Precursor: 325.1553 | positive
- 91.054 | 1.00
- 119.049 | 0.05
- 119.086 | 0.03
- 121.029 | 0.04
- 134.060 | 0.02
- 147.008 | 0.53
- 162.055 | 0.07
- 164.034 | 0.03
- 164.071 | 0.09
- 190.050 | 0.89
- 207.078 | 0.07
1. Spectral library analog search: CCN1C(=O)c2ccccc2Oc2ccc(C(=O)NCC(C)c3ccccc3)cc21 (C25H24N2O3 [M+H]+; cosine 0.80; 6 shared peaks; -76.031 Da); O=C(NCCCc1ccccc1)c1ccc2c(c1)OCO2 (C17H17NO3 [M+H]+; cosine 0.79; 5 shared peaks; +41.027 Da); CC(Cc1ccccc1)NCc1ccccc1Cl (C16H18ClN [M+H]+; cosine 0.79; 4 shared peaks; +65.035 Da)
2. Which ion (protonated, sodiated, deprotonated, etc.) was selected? [M+H]+
3. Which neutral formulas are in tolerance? C11H22ClFN6O2 (+1.1 ppm), C19H20N2O3 (+1.9 ppm), C16H24ClF3O (+3.8 ppm), C12H25FN4OS2 (+8.2 ppm), C16H24N2O3S (-8.5 ppm); 42 CHNOPSFCl formulas within 10 ppm
4. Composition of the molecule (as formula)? C19H20N2O3
5. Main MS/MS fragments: 207.078 C10H11N2O3+, 190.050 C10H8NO3+, 164.071 C9H10NO2+, 162.055 C9H8NO2+, 147.008 C8H3O3+, 121.029 C7H5O2+, 119.049 C8H7O+, 91.054 C7H7+
6. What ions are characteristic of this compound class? 91.054 = benzyl/tropylium
7. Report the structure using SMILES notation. c1ccccc1C(C)CNC(=O)c1ccc2c(c1)C(=O)NCCO2
8. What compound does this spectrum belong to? 5-oxo-N-(2-phenylpropyl)-2,3,4,5-tetrahydro-1,4-benzoxazepine-7-carboxamide
9. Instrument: Bruker timsTOF Pro 2
10. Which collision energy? 40 eV
11. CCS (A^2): 178.8
